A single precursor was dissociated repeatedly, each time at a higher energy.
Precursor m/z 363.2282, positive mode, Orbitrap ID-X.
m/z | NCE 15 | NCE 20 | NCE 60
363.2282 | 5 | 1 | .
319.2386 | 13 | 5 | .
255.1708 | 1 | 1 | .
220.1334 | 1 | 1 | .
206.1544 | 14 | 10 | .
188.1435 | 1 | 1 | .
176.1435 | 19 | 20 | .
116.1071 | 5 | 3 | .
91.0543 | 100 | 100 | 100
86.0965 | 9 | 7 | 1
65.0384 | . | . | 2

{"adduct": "[M+H]+", "fragments": "319.2386 C19H31N2O2+; 206.1544 C13H20NO+; 176.1435 C12H18N+; 91.0543 C7H7+", "formula": "C20H30N2O4", "class": "Organic acids and derivatives > Carboxylic acids and derivatives > Amino acids, peptides, and analogues", "smiles": "CCC(C)C(NC(=O)OCc1ccccc1)C(=O)NC(C=O)CC(C)C", "name": "Z-Ile-Leu-aldehyde"}
